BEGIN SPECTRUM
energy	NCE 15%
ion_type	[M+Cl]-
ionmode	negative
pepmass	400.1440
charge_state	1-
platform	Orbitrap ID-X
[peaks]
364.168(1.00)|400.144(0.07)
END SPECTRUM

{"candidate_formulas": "C14H29ClN5O2P (-0.4 ppm), C15H29Cl2N5O (-0.9 ppm), C18H24FN3O4 (-1.3 ppm), C13H27F4N3O2S (-3.9 ppm), C17H27F3NO2P (+4.0 ppm); 30 CHNOPSFCl formulas within 5 ppm", "formula": "C18H24FN3O4", "fragments": "364.168 C18H23FN3O4-", "neutral_losses": "ClH (hydrogen chloride) to 364.168", "smiles": "NC(=O)c1cc(NC(=O)N2CCOCC2C2CCCCC2O)ccc1F"}
